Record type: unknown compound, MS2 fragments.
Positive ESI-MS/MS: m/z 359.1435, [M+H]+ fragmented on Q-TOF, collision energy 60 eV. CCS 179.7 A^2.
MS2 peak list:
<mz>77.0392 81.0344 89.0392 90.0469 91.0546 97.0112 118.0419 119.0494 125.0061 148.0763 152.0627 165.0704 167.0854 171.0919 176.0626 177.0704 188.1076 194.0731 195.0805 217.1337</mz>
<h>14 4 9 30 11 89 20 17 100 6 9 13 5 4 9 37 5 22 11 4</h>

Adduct [M+H]+ -> M = 359.1435 - 1.0073 = 358.1362 Da
Accurate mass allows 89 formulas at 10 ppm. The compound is C19H22N2O3S (+3.1 ppm, 10 rings plus double bonds).
Fragment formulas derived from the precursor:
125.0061 C6H5OS+, loss of C13H18N2O2
119.0494 C8H7O+, loss of C11H16N2O2S
118.0419 C8H6O+, loss of C11H17N2O2S
97.0112 C5H5S+, loss of C14H18N2O3
90.0469 C7H6+, loss of C12H17N2O3S
Fragment-to-structure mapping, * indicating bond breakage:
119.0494 *Cc1ccccc1C(*)=O
118.0419 *Cc1ccccc1C(*)=O
90.0469 *Cc1ccccc1*
Everything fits CN(C(=O)c1ccccc1CS(=O)(=O)c1ccccc1)C1CCNC1, a C19H22N2O3S molecule.
